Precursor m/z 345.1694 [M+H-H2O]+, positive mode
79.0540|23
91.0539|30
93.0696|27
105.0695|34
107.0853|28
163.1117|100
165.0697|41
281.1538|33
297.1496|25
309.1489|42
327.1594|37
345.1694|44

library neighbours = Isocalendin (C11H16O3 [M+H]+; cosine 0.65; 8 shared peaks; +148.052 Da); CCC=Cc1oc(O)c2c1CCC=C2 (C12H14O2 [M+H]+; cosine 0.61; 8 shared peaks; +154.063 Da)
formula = C20H26O6
class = Prenol lipids
np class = Terpenoids / Diterpenoids / Secokaurane diterpenoids
groups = lactone; ketone; alcohol
smiles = C=C1C(=O)C23CC1CC(O)C2C12COC(O)C1C(C)(C)CCC2OC3=O
name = Nodosin
instrument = Orbitrap ID-X, MSn scans merged into one pseudo-MS2
collision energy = stepped or merged NCE 20/30/40/60
